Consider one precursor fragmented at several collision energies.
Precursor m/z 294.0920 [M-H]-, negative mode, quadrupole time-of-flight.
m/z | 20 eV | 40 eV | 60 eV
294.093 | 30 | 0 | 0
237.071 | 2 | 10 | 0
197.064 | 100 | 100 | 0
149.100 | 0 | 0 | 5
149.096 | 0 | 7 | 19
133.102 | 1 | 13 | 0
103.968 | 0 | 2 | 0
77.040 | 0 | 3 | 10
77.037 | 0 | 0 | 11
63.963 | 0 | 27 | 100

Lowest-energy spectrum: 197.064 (C10H13O2S-) on top. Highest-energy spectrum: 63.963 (O2S-) on top.
Fragments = 197.064 C10H13O2S-; 133.102 C10H13-; 77.040 C6H5-; 63.963 O2S-
Formula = C13H17N3O3S
Smiles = Cc1nc(NS(=O)(=O)c2ccccc2C(C)(C)C)no1
